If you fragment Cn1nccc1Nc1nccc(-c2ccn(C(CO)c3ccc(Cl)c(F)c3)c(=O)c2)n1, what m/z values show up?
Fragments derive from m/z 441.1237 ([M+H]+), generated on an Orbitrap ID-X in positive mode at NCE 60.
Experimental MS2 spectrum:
       No.       Mass  Rel. Int.
         1   269.1150        100
         2   125.0150         70
         3   155.0056         54
         4   109.0445         52
         5   201.0771         31
         6   226.0854         27
         7   225.0774         15
         8   120.0367         14
         9   189.0771         10
        10   242.1039          8
        11   153.0100          8
        12   131.0056          7
